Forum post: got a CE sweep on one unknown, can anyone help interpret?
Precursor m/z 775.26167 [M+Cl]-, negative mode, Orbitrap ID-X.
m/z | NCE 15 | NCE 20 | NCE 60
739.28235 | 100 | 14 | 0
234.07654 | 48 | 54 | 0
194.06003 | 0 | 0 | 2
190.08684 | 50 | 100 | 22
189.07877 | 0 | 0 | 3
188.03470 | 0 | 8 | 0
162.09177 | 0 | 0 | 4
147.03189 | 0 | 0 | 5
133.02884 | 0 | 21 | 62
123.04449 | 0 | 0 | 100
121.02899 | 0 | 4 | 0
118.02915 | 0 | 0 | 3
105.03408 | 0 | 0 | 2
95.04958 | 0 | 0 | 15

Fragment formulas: 739.28235 C37H47N4O8S2-; 190.08684 C11H12NO2-; 95.04958 C6H7O-. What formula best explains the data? C37H48N4O8S2. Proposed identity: Odevixibat. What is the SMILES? CCCCC1(CCCC)CN(c2ccccc2)c2cc(SC)c(OCC(=O)NC(C(=O)NC(CC)C(=O)O)c3ccc(O)cc3)cc2S(=O)(=O)N1.
